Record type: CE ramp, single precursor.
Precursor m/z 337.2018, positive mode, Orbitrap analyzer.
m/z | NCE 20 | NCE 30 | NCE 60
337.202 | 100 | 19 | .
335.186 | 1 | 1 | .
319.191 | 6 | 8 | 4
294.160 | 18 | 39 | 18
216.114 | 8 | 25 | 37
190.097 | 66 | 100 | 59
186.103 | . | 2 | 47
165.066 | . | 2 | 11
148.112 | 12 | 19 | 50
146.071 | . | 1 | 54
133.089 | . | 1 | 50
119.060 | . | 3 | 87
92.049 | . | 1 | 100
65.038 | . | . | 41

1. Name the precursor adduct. [M+H]+
2. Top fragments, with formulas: 294.160 C18H20N3O+, 216.114 C12H14N3O+, 190.097 C10H12N3O+, 186.103 C11H12N3+, 148.112 C10H14N+, 146.071 C8H8N3+, 133.089 C9H11N+, 119.060 C7H7N2+
3. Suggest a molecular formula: C20H24N4O
4. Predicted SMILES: Cc1ccc(C)c(N2CCN(C(=O)c3cc(C4CC4)ncn3)CC2)c1
